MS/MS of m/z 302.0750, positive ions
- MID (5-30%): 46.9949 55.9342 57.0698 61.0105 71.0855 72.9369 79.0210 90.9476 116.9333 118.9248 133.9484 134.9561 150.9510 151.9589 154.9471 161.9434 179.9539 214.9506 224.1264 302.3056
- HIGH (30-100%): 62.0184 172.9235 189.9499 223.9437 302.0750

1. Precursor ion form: [M+H]+
2. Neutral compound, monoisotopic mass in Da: 301.0677
3. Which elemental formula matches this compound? C13H20BrNO2
4. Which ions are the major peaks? 189.9499 C5H5BrNO2+, 172.9235 C5H2BrO2+, 116.9333 C3H2Br+, 71.0855 C5H11+, 57.0698 C4H9+
5. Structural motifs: amide, furan, aryl bromide
6. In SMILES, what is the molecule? CC(C)CCCC(C)NC(=O)c1ccc(Br)o1
7. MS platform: Orbitrap ID-X
8. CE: stepped or merged NCE 20/30/60
